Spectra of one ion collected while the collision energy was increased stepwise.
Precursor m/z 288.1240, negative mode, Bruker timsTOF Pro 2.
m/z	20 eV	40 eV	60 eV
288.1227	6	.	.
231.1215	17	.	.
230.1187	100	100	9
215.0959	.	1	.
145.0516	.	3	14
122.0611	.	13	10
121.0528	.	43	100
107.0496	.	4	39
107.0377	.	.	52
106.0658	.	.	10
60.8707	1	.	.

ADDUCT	[M-H]-
FRAGMENTS	230.1187 C14H16NO2-; 122.0611 C7H8NO-; 107.0496 C7H7O-; 107.0377 C6H5NO-; 106.0658 C7H8N-
FORMULA	C16H19NO4
SMILES	Cc1cc(OCC(=O)O)ccc1NC(=O)CC1C=CCC1
NAME	2-{4-[2-(cyclopent-2-en-1-yl)acetamido]-3-methylphenoxy}acetic acid
